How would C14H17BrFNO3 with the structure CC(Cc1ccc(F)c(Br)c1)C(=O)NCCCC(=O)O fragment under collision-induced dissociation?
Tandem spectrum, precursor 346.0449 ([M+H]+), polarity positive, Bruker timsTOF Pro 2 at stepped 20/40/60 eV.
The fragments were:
tall (above 30% of base peak) | 86.061 [C4H8NO+], 186.955 [C7H5BrF+]
medium (5-30%) | 104.071 [C4H10NO2+], 108.037 [C7H5F+], 135.061 [C9H8F+], 136.068 [C9H9F+], 214.987 [C9H9BrF+]
Ion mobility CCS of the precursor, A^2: 165.8
